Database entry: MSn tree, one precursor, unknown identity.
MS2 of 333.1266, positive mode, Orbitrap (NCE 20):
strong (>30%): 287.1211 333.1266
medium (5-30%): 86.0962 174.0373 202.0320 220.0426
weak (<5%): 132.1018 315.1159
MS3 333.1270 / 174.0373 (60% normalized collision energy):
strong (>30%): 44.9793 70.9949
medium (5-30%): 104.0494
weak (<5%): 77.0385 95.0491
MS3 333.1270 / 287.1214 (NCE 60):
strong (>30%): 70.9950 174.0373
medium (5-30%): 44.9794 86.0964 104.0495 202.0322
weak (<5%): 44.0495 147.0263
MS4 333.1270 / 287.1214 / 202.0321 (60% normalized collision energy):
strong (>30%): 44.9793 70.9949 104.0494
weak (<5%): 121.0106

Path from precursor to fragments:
C17H21N2O3S+, minus C7H13NO3 gives C10H8NS+
C17H21N2O3S+, minus CH2O2 gives C16H19N2OS+, minus C5H11N gives C11H8NOS+
{"adduct": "[M+H]+", "formula": "C17H20N2O3S", "smiles": "C(=O)(O)C(CC(C)C)NC(=O)Cc1csc(-c2ccccc2)n1"}
